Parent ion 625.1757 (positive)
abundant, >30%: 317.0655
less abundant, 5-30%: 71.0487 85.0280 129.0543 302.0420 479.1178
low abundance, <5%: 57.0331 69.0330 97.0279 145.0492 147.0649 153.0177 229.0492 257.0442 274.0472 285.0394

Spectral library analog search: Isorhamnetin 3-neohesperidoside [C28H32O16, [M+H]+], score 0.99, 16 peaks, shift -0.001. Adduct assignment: [M+H]+. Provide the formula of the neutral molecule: C28H32O16. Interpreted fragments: 479.1178 C22H23O12+; 317.0655 C16H13O7+; 302.0420 C15H10O7+; 285.0394 C15H9O6+; 129.0543 C6H9O3+; 85.0280 C4H5O2+; 71.0487 C4H7O+. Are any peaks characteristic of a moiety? 153.0177 = flavonoid A-ring RDA ion (1,3A+). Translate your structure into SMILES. COc1cc(-c2oc3cc(O)cc(O)c3c(=O)c2OC2OC(COC3OC(C)C(O)C(O)C3O)C(O)C(O)C2O)ccc1O. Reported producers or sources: Calendula officinalis, Ginkgo biloba, Artemisia capillaris, Nitraria retusa, among others. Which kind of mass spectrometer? Orbitrap ID-X. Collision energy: stepped or merged NCE 15/20/60.
